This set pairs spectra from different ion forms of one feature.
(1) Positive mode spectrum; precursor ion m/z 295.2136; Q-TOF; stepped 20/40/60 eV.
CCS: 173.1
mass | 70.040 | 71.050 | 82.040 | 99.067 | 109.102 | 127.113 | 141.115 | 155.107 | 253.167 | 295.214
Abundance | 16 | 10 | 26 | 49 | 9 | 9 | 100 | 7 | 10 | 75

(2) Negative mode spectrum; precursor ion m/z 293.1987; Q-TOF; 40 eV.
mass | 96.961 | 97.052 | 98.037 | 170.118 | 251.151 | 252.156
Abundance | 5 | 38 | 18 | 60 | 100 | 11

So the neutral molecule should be 294.2063 from 295.2136 as [M+H]+, 294.2060 from 293.1987 as [M-H]-.
{"formula": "C15H26N4O2", "fragments": "from the [M-H]- precursor, 251.151 C12H19N4O2-, 170.118 C9H16NO2-, 97.052 C3H5N4-", "name": "2-(propan-2-yl)-N-{[4-(propan-2-yl)-4H-1,2,4-triazol-3-yl]methyl}oxane-3-carboxamide", "smiles": "CC(C)C1OCCCC1C(=O)NCc1nncn1C(C)C"}
